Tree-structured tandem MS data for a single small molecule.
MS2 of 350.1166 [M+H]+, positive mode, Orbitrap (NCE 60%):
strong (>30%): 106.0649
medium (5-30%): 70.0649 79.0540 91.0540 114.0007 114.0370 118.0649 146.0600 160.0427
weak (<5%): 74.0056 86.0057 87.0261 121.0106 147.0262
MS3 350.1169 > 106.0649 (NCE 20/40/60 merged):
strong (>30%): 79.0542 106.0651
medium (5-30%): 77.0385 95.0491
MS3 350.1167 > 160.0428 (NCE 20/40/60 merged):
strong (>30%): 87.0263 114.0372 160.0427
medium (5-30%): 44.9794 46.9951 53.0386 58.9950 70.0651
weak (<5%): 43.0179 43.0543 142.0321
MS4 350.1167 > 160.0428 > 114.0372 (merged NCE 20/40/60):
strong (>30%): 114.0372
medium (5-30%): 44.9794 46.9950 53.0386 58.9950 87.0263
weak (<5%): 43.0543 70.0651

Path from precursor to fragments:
C16H20N3O4S+ -(C9H12N2O4S)-> C7H8N+
C16H20N3O4S+ -(C10H10N2O2)-> C6H10NO2S+ -(CH2O2)-> C5H8NS+
Formula	C16H19N3O4S
Np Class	Amino acids and Peptides / β-lactams
Smiles	N(C(=O)C(N)c1ccccc1)C1C(=O)N2C1SC(C)(C)C2C(=O)O
Name	Ampicillin
Reported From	Streptomyces niveus, Streptomyces koyangensis and others
